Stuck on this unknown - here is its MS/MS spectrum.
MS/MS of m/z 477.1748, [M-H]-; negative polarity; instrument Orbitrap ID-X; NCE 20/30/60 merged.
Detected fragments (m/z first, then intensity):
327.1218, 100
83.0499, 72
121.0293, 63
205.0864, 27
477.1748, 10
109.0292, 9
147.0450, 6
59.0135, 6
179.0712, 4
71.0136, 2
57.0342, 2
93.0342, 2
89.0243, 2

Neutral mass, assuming [M-H]-: 477.1748 + 1.0073 = 478.1821 Da.
Exam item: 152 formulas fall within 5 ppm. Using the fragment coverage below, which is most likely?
C21H22N10O4 -1.0 ppm, 100%
C22H29F3O8 +1.3 ppm, 100%
C24H30O10 -3.8 ppm, 100%
Tie-break: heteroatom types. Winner C24H30O10 (-3.8 ppm, RDBE 10); runner-up C21H22N10O4 needs more element kinds.
Annotated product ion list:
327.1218 C19H19O5-, loss of C5H10O5
205.0864 C12H13O3-, loss of C12H16O7
179.0712 C10H11O3-, loss of C14H18O7
147.0450 C9H7O2-, loss of C15H22O8
121.0293 C7H5O2-, loss of C17H24O8
109.0292 C6H5O2-, loss of C18H24O8
83.0499 C5H7O-, loss of C19H22O9
59.0135 C2H3O2-, loss of C22H26O8; acetate or sugar cross-ring ion
Proposed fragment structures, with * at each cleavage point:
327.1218 *C(CCc1ccc(O)c(O)c1)CC(=O)CCc1ccc(O)c(O)c1
179.0712 *CC(=O)CCc1ccc(O)c(O)c1
Record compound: Oregonin [C24H30O10] O=C(CCc1ccc(O)c(O)c1)CC(CCc1ccc(O)c(O)c1)OC1OCC(O)C(O)C1O
Identify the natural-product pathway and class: Shikimates and Phenylpropanoids > Diarylheptanoids
